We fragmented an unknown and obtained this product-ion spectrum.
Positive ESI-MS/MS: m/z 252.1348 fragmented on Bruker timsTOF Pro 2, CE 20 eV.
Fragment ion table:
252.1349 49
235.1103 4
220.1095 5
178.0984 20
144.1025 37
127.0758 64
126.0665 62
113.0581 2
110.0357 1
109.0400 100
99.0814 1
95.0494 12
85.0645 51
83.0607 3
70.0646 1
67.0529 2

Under [M+H]+, neutral M equals 252.1348 - 1.0073 = 251.1275 Da.
My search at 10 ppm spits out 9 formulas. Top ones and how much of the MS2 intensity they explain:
C12H17N3O3 +2.1 ppm, 100%
C9H18FN3O4 -2.4 ppm, 46%
C10H22NO4P -4.5 ppm, 45%
Fragments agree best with C12H17N3O3, which has 6 rings plus double bonds and a +2.1 ppm error.
Main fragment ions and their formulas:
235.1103 C12H15N2O3+, loss of ammonia (H3N)
220.1095 C11H14N3O2+, loss of methanol (CH4O)
178.0984 C9H12N3O+, loss of C3H6O2 (methyl acetate or propionic acid)
144.1025 C7H14NO2+, loss of C5H4N2O
127.0758 C7H11O2+, loss of C5H7N3O
126.0665 C5H8N3O+, loss of C7H10O2
109.0400 C5H5N2O+, loss of C7H13NO2
95.0494 C6H7O+, loss of C6H11N3O2
85.0645 C5H9O+, loss of C7H9N3O2
Observed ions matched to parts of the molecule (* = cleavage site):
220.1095 *C(=O)CC(NC(=O)c1cn[nH]c1C)C1CC1
178.0984 *C(NC(=O)c1cn[nH]c1C)C1CC1
144.1025 *NC(CC(=O)OC)C1CC1
127.0758 *C(CC(=O)OC)C1CC1
These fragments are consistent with methyl 3-cyclopropyl-3-[(5-methyl-1H-pyrazol-4-yl)formamido]propanoate, C12H17N3O3 (COC(=O)CC(NC(=O)c1cn[nH]c1C)C1CC1).
